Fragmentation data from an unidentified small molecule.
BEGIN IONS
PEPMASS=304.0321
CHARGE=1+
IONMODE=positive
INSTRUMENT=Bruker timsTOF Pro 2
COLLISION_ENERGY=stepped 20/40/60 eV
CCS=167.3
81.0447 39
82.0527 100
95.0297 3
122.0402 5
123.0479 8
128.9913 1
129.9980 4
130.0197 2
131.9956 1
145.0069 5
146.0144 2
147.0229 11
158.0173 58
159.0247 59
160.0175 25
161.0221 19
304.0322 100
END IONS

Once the [M+H]+ adduct is accounted for, M = 304.0321 - 1.0073 = 303.0248 Da.
Of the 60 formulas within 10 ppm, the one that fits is C11H11ClFN3O2S (+1.2 ppm, RDBE 7).
Key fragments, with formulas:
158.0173 C7H6ClFN+, loss of C4H6N2O2S
147.0229 C4H7N2O2S+, loss of C7H5ClFN
145.0069 C4H5N2O2S+, loss of C7H7ClFN
129.9980 C6H4ClF+, loss of C5H8N3O2S
122.0402 C7H5FN+, loss of C4H7ClN2O2S
82.0527 C4H6N2+, loss of C7H6ClFNO2S
81.0447 C4H5N2+, loss of C7H7ClFNO2S
The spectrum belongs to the C11H11ClFN3O2S compound S(=O)(=O)(c1cnn(C)c1)N(C)c1ccc(F)c(Cl)c1.
